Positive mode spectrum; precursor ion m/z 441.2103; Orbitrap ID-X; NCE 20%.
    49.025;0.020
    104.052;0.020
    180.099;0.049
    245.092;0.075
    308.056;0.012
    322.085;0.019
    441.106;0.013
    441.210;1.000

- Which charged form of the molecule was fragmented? [M+H]+
- Which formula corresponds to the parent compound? C21H27F3N4O3
- Determine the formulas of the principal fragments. 245.092 C13H13N2O3+, 180.099 C8H13F3N+
- SMILES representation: COc1ccc(OC)c(-c2cc(C(=O)NCC3CCN(CC(F)(F)F)CC3)n(C)n2)c1
